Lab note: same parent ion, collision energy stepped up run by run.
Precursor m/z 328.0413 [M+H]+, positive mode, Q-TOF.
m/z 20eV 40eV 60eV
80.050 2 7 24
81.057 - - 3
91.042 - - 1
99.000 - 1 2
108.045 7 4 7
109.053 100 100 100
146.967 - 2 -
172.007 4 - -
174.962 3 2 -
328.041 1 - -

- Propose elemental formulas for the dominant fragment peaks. 109.053 C6H7NO+; 80.050 C5H6N+
- Assigned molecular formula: C14H14ClNO4S
- Top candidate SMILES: CCOc1ccc(Cl)cc1S(=O)(=O)Nc1ccccc1O
